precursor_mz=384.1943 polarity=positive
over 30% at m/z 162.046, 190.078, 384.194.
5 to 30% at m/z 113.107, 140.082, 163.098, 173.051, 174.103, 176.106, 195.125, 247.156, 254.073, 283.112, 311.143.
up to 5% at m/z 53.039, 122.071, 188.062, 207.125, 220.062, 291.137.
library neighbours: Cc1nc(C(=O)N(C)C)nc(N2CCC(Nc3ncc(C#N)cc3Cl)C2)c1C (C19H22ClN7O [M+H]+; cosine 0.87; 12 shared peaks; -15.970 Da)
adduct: [M+H]+
neutral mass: 383.1870
candidate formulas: C19H22FN7O (+0.1 ppm), C16H31FNO6P (-0.7 ppm), C14H31ClN5O3P (+4.5 ppm); 33 CHNOPSFCl formulas within 5 ppm
formula: C19H22FN7O
fragments: 190.078 C10H9FN3+; 174.103 C10H12N3+; 162.046 C8H5FN3+
smiles: Cc1nc(C(=O)N(C)C)nc(N2CCC(Nc3ncc(C#N)cc3F)C2)c1C
instrument: Orbitrap ID-X
collision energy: merged NCE 20/45/60
